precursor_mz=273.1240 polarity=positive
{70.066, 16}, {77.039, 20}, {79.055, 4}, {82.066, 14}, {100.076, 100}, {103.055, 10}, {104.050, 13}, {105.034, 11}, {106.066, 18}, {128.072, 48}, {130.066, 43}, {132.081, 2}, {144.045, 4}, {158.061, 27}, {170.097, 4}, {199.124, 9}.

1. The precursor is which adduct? [M+H]+
2. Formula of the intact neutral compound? C15H16N2O3
3. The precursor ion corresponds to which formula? C15H17N2O3+
4. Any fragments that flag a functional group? 77.039 = phenyl; 70.066 = pyrrolinium (proline/pyrrolidine immonium)
5. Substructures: carboxylic acid; tertiary amine; benzene ring; pyrrolidine
6. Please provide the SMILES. O=C(O)C1CCCN1Cc1cc(-c2ccccc2)no1
7. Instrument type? Bruker timsTOF Pro 2
8. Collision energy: 40 eV
9. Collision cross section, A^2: 167.5
